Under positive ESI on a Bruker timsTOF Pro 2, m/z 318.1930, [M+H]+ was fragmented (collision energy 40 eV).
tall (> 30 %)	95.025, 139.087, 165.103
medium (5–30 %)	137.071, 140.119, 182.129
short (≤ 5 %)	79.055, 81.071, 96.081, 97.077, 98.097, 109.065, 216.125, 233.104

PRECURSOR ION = C16H24N5O2+
FORMULA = C16H23N5O2
RDBE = 8
SMILES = Cc1nnc(C2CCCN(C(=O)c3ccnn3C(C)C)C2C)o1
NAME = (2S,3S)-2-methyl-3-(5-methyl-1,3,4-oxadiazol-2-yl)-1-[1-(propan-2-yl)-1H-pyrazole-5-carbonyl]piperidine
